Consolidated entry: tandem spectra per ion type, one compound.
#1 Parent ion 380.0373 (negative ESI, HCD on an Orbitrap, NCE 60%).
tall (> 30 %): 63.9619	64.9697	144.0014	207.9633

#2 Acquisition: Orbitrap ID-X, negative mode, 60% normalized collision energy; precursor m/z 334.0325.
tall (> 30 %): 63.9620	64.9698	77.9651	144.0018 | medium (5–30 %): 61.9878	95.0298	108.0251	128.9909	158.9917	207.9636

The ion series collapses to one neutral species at 335.0391 from 380.0373 as [M+HCOO]-; 335.0398 from 334.0325 as [M-H]-.
Q: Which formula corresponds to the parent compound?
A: C13H15ClFNO4S
Q: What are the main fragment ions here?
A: from the [M+HCOO]- precursor, 64.9697 HO2S-; 63.9619 O2S-
Q: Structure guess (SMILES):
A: O=C(O)CCC1CCCN1S(=O)(=O)c1cc(F)ccc1Cl
